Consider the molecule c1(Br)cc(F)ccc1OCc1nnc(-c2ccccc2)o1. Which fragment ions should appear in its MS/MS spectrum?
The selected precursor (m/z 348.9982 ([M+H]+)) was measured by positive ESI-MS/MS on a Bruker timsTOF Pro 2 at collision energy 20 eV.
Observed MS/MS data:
Major (30-100%): [160.0638 348.9987]
Moderate (5-30%): [159.0559 105.0343 270.0806 103.0550]
Collision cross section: 168.3
